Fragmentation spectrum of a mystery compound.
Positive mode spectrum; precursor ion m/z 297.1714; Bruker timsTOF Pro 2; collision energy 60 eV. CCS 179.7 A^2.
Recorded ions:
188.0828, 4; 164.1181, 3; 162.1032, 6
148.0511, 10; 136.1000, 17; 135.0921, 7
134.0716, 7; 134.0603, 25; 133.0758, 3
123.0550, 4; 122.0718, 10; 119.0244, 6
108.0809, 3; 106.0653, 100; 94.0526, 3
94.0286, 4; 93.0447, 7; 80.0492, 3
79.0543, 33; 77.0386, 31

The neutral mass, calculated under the [M+H]+ assumption, is 297.1714 - 1.0073 = 296.1641 Da.
Considering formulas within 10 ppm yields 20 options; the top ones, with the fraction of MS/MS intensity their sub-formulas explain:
C17H20N4O +1.4 ppm, 100%
C14H21FN4O2 -2.5 ppm, 98%
C15H25N2O2P -4.2 ppm, 88%
C14H24N4OS -10.0 ppm, 98%
Candidate C17H20N4O preferred (+1.4 ppm, RDBE 10); candidates such as C14H21FN4O2 achieve the same coverage only with more heteroatom kinds.
Fragment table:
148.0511 C7H6N3O+, loss of C10H15N
136.1000 C8H12N2+, loss of C9H9N2O
135.0921 C8H11N2+, loss of C9H10N2O
134.0603 C8H8NO+, loss of C9H13N3
122.0718 C6H8N3+, loss of C11H13NO
106.0653 C7H8N+, loss of C10H13N3O
77.0386 C6H5+, loss of C11H16N4O
Structural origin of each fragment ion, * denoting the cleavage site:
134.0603 *C(=O)c1ccc(C)nc1C
106.0653 *c1ccc(C)nc1C
Hence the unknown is c1(C)ccc(C(=O)Nc2ccc(N3CCCC3)nc2)c(C)n1, corresponding to C17H20N4O.
